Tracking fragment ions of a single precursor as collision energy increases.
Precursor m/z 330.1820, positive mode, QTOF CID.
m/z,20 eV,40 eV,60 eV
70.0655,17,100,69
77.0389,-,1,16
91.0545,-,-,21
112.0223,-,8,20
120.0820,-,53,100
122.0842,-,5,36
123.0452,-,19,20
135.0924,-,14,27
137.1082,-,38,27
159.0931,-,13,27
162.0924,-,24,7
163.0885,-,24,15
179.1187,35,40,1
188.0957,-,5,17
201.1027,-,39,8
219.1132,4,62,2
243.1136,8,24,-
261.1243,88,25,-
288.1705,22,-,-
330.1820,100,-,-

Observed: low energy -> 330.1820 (C18H24N3O3+) base peak; high energy -> 120.0820 (C8H10N+) base peak.
adduct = [M+H]+
fragments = 288.1705 C16H22N3O2+; 261.1243 C14H17N2O3+; 243.1136 C14H15N2O2+; 219.1132 C12H15N2O2+; 201.1027 C12H13N2O+; 188.0957 C11H12N2O+; 179.1187 C10H15N2O+; 163.0885 C9H11N2O+
formula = C18H23N3O3
smiles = CC(=O)Nc1c(C)ccc(NC(=O)C2CC(=O)N(C3CC3)C2)c1C
